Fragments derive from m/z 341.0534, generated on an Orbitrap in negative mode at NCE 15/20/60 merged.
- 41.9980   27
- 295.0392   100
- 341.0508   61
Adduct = [M+Cl]-
Formula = C15H15FN2O2S
Fragments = 41.9980 CNO-
Diagnostic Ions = 41.9980 = cyanate
Smiles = O=C(NCCCNC(=O)c1ccccc1F)c1cccs1
